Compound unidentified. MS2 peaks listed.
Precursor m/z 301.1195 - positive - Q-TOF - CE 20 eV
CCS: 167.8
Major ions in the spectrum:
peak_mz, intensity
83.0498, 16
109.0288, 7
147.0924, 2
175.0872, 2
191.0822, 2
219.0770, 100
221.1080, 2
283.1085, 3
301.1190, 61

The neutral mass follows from [M+H]+ as 301.1195 - 1.0073 = 300.1122 Da.
Note: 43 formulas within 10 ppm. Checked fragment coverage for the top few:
C16H16N2O4 +4.1 ppm, 100%
C11H17ClN6O2 +6.9 ppm, 99%
C10H17N6O3P +7.5 ppm, 99%
Most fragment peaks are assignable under C16H16N2O4, so it is kept (+4.1 ppm, RDBE 10).
Going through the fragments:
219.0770 C11H11N2O3+, loss of C5H6O
109.0288 C6H5O2+, loss of C10H12N2O2
83.0498 C5H7O+, loss of C11H10N2O3
Bond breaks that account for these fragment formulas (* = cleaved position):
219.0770 *C(=O)Nc1cccc(N2CCOC2=O)c1C
109.0288 *C(=O)c1occc1C
83.0498 *c1occc1C
Identity: 3-methyl-N-[2-methyl-3-(2-oxo-1,3-oxazolidin-3-yl)phenyl]furan-2-carboxamide, C16H16N2O4, structure Cc1ccoc1C(=O)Nc1cccc(N2CCOC2=O)c1C.
